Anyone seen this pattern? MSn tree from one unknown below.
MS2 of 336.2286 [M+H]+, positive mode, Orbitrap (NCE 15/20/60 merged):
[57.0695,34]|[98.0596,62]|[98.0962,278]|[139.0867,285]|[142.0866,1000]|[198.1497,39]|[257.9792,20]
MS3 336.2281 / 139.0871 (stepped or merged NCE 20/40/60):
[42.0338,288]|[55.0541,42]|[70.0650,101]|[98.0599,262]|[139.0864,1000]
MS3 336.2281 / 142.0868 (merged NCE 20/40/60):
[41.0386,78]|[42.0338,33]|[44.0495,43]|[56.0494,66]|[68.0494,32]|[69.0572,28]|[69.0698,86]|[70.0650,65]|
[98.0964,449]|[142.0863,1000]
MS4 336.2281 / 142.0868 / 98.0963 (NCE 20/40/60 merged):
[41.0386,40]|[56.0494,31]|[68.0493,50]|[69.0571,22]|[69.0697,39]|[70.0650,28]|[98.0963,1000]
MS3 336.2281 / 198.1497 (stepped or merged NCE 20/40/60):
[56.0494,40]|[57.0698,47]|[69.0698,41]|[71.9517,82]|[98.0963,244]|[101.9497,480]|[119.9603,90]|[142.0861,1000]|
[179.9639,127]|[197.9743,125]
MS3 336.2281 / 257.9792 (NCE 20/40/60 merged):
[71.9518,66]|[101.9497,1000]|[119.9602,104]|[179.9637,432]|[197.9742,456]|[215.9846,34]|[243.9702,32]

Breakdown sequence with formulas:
C18H30N3O3+, minus C11H19NO2 gives C7H11N2O+
C18H30N3O3+, minus C11H18N2O gives C7H12NO2+, minus CO2 gives C6H12N+
C18H30N3O3+, minus C7H10N2O gives C11H20NO2+
Candidate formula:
C18H29N3O3
SMILES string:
Cc1nc(C)c(C)c(OCC2CCN(C(=O)OC(C)(C)C)CC2)n1
